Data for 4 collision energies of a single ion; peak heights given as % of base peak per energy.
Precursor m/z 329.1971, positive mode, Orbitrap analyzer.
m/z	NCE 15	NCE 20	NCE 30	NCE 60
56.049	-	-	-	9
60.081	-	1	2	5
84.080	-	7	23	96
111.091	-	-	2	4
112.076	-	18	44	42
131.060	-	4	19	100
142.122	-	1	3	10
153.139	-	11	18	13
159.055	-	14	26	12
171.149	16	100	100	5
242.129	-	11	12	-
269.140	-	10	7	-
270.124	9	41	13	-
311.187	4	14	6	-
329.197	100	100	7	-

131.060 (C8H7N2+) becomes the base peak at high energy, while 329.197 (C18H25N4O2+) holds that role at low energy.
{"adduct": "[M+H]+", "formula": "C18H24N4O2", "smiles": "C(C(=O)N1CCCC(C(=O)NCCC)C1)c1ccc2cn[nH]c2c1", "name": "1-[2-(1H-indazol-6-yl)acetyl]-N-propylpiperidine-3-carboxamide"}
